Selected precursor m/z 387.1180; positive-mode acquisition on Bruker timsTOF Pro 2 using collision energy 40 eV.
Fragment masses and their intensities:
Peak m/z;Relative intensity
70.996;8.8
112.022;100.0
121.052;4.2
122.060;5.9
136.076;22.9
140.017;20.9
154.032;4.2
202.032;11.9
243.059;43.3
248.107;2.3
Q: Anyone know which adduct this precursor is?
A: [M+H]+
Q: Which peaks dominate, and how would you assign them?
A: 243.059 C13H11N2OS+; 140.017 C6H6NOS+; 136.076 C8H10NO+; 122.060 C7H8NO+; 112.022 C5H6NS+
Q: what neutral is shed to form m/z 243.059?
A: C7H9FO2
Q: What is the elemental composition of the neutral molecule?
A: C20H19FN2O3S
Q: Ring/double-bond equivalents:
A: 12
Q: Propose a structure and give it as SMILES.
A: COc1ccc(COc2cccc(F)c2)cc1NC(=O)Cc1csc(C)n1
Q: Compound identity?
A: N-{5-[(3-fluorophenoxy)methyl]-2-methoxyphenyl}-2-(2-methyl-1,3-thiazol-4-yl)acetamide
